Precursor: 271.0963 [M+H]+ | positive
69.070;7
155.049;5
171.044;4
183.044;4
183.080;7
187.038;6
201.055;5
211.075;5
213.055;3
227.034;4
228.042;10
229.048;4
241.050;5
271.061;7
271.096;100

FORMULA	C16H14O4
PRECURSOR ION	C16H15O4+
DIAGNOSTIC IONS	69.070 = prenyl cation
CLASS	Phenylpropanoids and polyketides / Coumarins and derivatives
NAME	Alloimperatorin
SMILES	CC(C)=CCc1c2ccoc2c(O)c2oc(=O)ccc12
MAIN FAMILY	Apiaceae
INSTRUMENT	Orbitrap ID-X
COLLISION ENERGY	NCE 20/45/60 merged
